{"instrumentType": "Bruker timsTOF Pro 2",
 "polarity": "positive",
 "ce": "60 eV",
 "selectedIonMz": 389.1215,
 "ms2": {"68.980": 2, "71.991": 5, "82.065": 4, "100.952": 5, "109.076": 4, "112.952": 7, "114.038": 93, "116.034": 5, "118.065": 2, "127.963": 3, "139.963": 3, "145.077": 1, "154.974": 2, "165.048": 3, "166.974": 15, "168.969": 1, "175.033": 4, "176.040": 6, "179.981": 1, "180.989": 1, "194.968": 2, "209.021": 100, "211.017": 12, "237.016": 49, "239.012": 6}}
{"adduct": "[M+H]+", "formula": "C17H20N6OS2", "name": "1-[2-(pyrrolidin-1-yl)thieno[2,3-d][1,3]thiazole-5-carbonyl]-4-(1H-1,2,4-triazol-1-yl)piperidine", "smiles": "O=C(c1cc2sc(N3CCCC3)nc2s1)N1CCC(n2cncn2)CC1"}
